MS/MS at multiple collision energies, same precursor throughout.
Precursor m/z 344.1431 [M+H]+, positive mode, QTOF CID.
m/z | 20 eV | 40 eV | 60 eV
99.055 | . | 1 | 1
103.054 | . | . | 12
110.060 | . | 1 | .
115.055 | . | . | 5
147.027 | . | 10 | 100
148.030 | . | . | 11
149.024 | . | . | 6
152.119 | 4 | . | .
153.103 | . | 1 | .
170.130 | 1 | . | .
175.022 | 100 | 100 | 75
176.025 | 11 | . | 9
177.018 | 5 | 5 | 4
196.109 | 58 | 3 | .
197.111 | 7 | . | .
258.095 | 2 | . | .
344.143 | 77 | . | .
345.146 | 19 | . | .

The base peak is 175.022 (C10H7OS+) when the collision energy is low and 147.027 (C9H7S+) when it is high.
Elemental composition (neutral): C18H21N3O2S
Tentative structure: Cc1c(C(=O)N2CCCC(N3CCNC3=O)C2)sc2ccccc12
